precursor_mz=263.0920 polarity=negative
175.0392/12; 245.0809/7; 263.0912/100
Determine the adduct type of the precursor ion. [M-H]-. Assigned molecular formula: C14H16O5. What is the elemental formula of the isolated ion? C14H15O5-. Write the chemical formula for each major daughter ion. 245.0809 C14H13O4-, 175.0392 C10H7O3-. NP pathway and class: Shikimates and Phenylpropanoids > Coumarins > Simple coumarins. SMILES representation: CC(C)(O)C(O)Cc1cc2ccc(=O)oc2cc1O. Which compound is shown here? (+)-Peusedanol. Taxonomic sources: Peucedanum japonicum. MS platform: Orbitrap ID-X. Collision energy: 20% (normalized).
